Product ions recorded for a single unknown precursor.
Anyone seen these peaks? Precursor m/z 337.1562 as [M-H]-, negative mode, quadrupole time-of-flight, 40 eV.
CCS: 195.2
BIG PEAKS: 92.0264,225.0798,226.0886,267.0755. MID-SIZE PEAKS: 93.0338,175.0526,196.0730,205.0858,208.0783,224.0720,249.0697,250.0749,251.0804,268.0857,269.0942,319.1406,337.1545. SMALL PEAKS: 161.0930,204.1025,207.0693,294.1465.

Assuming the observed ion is [M-H]-, M is 337.1562 + 1.0073 = 338.1635 Da.
Within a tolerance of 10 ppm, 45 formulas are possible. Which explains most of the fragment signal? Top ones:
C20H22N2O3 +1.3 ppm, 97%
C12H26N4O5S +3.2 ppm, 91%
C15H23ClN6O +3.8 ppm, 96%
C13H19FN8O2 +5.8 ppm, 94%
Note: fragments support C20H22N2O3 best. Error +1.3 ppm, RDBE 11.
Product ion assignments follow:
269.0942 C15H13N2O3-, loss of C5H8
267.0755 C15H11N2O3-, loss of C5H10
251.0804 C15H11N2O2-, loss of C5H10O
250.0749 C15H10N2O2-, loss of C5H11O
226.0886 C14H12NO2-, loss of C6H9NO
225.0798 C14H11NO2-, loss of C6H10NO
175.0526 C9H7N2O2-, loss of C11H14O
93.0338 C6H5O-, loss of C14H16N2O2
92.0264 C6H4O-, loss of C14H17N2O2
Parts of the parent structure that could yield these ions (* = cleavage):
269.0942 *Oc1cccc(C(=O)Nc2cccc(C(N)=O)c2C)c1
267.0755 *Oc1cccc(C(=O)Nc2cccc(C(N)=O)c2C)c1
251.0804 *c1cccc(C(=O)Nc2cccc(C(N)=O)c2C)c1
226.0886 *Oc1cccc(C(=O)Nc2cccc(*)c2C)c1
We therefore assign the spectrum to Cc1c(NC(=O)c2cccc(OC3CCCC3)c2)cccc1C(N)=O, a compound of formula C20H22N2O3.
